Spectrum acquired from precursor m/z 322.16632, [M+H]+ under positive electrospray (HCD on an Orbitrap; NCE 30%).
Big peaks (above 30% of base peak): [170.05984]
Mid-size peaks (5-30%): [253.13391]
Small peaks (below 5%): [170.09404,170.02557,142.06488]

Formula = C18H19N5O
Precursor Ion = C18H20N5O+
Groups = amide; benzene ring; pyrrolidine
Smiles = O=C(c1ccc(-n2cccc2)cc1)N1CCCC1Cn1nccn1
